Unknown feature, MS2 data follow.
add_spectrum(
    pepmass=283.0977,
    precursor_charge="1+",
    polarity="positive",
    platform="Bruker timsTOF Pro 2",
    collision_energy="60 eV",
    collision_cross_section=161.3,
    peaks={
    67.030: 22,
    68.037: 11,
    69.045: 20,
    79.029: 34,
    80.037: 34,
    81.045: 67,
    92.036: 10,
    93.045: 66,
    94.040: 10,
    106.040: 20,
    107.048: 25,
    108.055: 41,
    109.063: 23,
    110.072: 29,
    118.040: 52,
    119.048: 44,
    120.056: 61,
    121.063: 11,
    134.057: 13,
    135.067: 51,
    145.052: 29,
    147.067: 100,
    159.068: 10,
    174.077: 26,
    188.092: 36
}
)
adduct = [M+H]+
neutral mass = 282.0899
fragments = 188.092 C9H10N5+, 147.067 C7H7N4+, 135.067 C6H7N4+, 120.056 C6H6N3+, 118.040 C6H4N3+, 108.055 C5H6N3+, 93.045 C5H5N2+, 81.045 C4H5N2+
formula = C10H14N6O2S
rdbe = 7
smiles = O=S(C)(=O)NCCNc1cncc(-n2cccn2)n1
